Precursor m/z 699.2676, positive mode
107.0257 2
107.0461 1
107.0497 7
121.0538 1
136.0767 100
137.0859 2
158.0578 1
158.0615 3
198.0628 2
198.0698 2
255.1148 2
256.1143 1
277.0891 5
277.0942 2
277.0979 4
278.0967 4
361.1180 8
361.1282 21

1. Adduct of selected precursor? [2M+Na]+
2. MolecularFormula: C18H18N4O3
3. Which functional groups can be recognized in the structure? methoxy, urea, benzene ring
4. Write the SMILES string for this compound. COc1ccccc1C(NC(=O)Nc1ccccc1)c1noc(C)n1
5. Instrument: Bruker timsTOF Pro 2
6. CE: 60 eV
7. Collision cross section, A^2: 266.8
